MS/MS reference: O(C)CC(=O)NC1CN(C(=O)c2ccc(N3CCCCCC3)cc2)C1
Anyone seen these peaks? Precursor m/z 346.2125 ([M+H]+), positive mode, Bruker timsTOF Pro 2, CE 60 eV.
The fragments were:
#mass Intensity Ion
91.0547 11
92.0498 8 C6H6N+
104.0498 7 C7H6N+
105.0577 7 C7H7N+
106.0653 8 C7H8N+
117.0581 9 C8H7N+
118.0653 21 C8H8N+
119.0728 8 C8H9N+
120.0814 10 C8H10N+
131.0733 7 C9H9N+
132.0811 15 C9H10N+
144.0810 9 C10H10N+
146.0969 9 C10H12N+
159.1041 8 C11H13N+
174.1279 28 C12H16N+
202.1231 100 C13H16NO+
Collision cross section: 192.1
